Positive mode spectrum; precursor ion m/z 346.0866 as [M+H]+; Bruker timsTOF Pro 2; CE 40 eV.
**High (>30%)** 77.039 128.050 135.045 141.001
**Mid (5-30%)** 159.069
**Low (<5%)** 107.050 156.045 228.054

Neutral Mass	345.0783
Precursor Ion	C16H16N3O4S+
Fragments	141.001 C6H5O2S+, 107.050 C7H7O+, 77.039 C6H5+
Diagnostic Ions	77.039 = phenyl
Formula	C16H15N3O4S
Rdbe	11
Groups	methoxy, sulfonamide, benzene ring
Name	N-{[5-(4-methoxyphenyl)-1,2,4-oxadiazol-3-yl]methyl}benzenesulfonamide
Smiles	COc1ccc(-c2nc(CNS(=O)(=O)c3ccccc3)no2)cc1
